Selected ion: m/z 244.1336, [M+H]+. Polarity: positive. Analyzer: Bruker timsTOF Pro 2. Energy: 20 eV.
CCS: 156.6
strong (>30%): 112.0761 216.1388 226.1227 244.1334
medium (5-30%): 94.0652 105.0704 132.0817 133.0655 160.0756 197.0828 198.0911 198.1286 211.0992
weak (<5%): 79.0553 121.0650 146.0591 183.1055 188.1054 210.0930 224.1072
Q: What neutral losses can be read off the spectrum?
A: H2O (water) to 226.1227; CO (carbon monoxide) to 216.1388
Q: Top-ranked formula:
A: C15H17NO2
Q: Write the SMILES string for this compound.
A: O=C(C1Cc2ccccc21)N1CC(O)C2(CC2)C1
